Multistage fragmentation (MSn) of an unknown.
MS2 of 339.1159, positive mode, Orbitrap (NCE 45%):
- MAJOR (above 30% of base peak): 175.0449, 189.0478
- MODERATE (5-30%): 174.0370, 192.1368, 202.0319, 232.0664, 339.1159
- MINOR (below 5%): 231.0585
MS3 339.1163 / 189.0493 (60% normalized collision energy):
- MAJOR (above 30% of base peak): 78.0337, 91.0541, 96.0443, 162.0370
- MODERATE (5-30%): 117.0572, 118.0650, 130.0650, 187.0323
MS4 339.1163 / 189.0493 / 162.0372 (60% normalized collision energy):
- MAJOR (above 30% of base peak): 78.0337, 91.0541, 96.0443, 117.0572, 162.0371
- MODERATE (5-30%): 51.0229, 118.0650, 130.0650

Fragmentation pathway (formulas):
C19H19N2O2S+, minus C9H10O2 gives C10H9N2S+, minus CHN gives C9H8NS+
adduct	[M+H]+
formula	C19H18N2O2S
smiles	Cc1ccccc1OCC(=O)NCc1cncc(-c2ccsc2)c1
